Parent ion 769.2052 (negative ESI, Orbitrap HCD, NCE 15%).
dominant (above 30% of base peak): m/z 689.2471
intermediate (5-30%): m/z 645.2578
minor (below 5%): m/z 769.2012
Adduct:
[M-H]-
What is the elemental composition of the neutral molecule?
C31H46O18S2
Rings/DBs:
9
Compound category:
Prenol lipids / Terpene glycosides
Biosynthetic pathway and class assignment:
Terpenoids > Diterpenoids > Norkaurane diterpenoids
Functional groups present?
carboxylic acid, ester, alcohol, sulfate ester
Suggested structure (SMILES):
C=C1C2CCC3C4(C)CC(OC5OC(CO)C(OS(=O)(=O)O)C(OS(=O)(=O)O)C5OC(=O)CC(C)C)CC(C(=O)O)(C(=O)O)C4CCC3(C2)C1O
Name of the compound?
Carboxyatractyloside
Known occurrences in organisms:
Carlina gummifera, Xanthium strumarium
